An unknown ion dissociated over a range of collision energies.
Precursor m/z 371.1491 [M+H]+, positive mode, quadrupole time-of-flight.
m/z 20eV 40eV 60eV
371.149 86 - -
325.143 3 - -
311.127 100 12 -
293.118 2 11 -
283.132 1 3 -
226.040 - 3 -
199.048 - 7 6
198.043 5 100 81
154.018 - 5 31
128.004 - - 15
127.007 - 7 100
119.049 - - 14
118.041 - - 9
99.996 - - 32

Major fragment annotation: 311.127 C14H20ClN4O2+; 293.118 C14H18ClN4O+; 198.043 C8H9ClN3O+; 154.018 C6H5ClN3+
Based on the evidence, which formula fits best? C16H23ClN4O4
State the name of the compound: methyl 2-{[5-chloro-2-(morpholin-4-yl)pyrimidin-4-yl]formamido}-4-methylpentanoate
Report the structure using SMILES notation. COC(=O)C(CC(C)C)NC(=O)c1nc(N2CCOCC2)ncc1Cl
